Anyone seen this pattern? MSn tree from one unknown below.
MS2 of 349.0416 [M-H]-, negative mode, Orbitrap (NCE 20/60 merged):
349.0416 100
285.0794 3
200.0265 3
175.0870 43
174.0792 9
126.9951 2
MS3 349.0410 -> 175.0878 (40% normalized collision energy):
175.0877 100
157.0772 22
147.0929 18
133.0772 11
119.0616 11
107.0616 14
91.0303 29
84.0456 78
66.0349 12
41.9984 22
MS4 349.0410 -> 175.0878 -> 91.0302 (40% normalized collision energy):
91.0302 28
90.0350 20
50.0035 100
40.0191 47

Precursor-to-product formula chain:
C16H14ClN2O3S- -(C6H3ClO2S)-> C10H11N2O-
Q: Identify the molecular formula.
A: C16H15ClN2O3S
Q: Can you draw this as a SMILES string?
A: c1c(Cl)cccc1S(=O)(=O)Nc1cccc(N2CCCC2=O)c1
